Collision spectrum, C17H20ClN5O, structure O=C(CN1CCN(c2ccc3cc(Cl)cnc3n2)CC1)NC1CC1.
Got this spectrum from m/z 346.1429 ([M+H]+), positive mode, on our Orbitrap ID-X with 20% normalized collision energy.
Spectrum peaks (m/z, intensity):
tall (> 30 %): 206.048, 346.143
medium (5–30 %): 232.064, 261.090
short (≤ 5 %): 82.065, 167.118, 172.027, 180.032, 235.074
